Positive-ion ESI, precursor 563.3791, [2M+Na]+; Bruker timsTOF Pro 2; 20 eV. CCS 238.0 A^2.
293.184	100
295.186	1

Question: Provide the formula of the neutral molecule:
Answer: C14H26N2O3
Question: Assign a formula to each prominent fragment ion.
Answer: 293.184 C14H26N2NaO3+
